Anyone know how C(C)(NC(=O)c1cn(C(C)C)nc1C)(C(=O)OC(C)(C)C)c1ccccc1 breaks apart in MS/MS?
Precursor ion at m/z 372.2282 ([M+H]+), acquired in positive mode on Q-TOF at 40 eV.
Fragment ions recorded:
strong (>30%): 109.0405 [C5H5N2O+] 126.0671 [C5H8N3O+] 228.1144 [C13H14N3O+] 274.1192 [C14H16N3O3+]
medium (5-30%): 83.0613 [C4H7N2+] 103.0553 [C8H7+] 120.0817 [C8H10N+] 121.0658 [C8H9O+] 149.0605 [C9H9O2+] 168.1137 [C8H14N3O+] 211.0871 [C13H11N2O+] 316.1671 [C17H22N3O3+]
